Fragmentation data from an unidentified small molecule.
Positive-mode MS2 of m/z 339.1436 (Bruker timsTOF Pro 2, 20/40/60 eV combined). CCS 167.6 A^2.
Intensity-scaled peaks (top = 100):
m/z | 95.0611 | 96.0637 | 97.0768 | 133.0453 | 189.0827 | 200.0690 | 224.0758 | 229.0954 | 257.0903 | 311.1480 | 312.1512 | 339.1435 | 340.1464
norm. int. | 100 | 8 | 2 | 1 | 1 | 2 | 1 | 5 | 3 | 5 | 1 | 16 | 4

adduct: [M+H]+
formula: C16H17F3N4O
smiles: Cn1ccnc1CN1CCNC(=O)C1c1ccccc1C(F)(F)F
